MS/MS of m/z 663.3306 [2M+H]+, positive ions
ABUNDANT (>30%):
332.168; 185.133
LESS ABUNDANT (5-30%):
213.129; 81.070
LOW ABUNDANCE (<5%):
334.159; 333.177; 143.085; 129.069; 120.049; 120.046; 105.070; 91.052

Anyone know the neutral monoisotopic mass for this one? 331.1606. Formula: C19H25NO2S. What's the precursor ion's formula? C38H51N2O4S2+. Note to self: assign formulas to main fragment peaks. 332.168 C19H26NO2S+, 213.129 C15H17O+, 185.133 C14H17+, 81.070 C6H9+. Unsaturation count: 8. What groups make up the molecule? amide, benzene ring. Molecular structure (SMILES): O=C(N1CCS(=O)CC1)C1(Cc2ccccc2)CC2CCC1C2. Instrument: Bruker timsTOF Pro 2. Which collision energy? 20/40/60 eV combined. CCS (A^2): 260.0.
